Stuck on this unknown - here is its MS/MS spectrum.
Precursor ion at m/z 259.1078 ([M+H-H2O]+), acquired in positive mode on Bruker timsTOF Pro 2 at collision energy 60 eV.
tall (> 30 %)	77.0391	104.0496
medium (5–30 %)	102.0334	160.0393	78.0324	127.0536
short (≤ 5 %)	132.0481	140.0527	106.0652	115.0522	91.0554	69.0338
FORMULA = C14H16N2O4
SMILES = CNC(=O)C1(C(=O)Nc2cc(C(=O)O)ccc2C)CC1
